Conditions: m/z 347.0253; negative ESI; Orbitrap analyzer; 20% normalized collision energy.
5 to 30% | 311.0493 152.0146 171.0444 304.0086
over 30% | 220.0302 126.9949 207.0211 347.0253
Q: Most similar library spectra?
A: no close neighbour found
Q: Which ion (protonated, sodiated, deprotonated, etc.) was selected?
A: [M-H]-
Q: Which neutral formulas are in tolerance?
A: C8H17ClN4O5S2 (-0.9 ppm), C16H13ClN2O3S (-2.8 ppm), C15H10F2N4S2 (+3.1 ppm), C11H10F2N4O5S (-4.1 ppm); 68 CHNOPSFCl formulas within 5 ppm
Q: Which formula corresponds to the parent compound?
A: C16H13ClN2O3S
Q: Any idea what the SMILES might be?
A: c1(C(=O)Nc2ncc(C)s2)ccc(COc2ccccc2Cl)o1
